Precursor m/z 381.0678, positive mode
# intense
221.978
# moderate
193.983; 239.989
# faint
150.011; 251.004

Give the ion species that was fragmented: [M+H]+. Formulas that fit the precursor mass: C14H12N4O9 (+0.3 ppm), C17H17ClN2O4S (+2.0 ppm), C20H14Cl2N4 (+2.6 ppm), C21H11F3N2S (+2.7 ppm), C12H9FN8O6 (-6.3 ppm); 189 CHNOPSFCl formulas within 10 ppm. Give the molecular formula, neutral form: C17H17ClN2O4S. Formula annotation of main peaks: 251.004 C11H8ClN2OS+; 221.978 C10H5ClNOS+; 193.983 C9H5ClNS+. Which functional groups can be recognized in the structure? carboxylic acid, amide, benzene ring, thiazole, aryl chloride. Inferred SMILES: n1c(C(=O)N(CC(=O)O)C2CCOCC2)csc1-c1ccc(Cl)cc1. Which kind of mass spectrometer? Bruker timsTOF Pro 2. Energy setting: 40 eV. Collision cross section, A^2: 188.9.
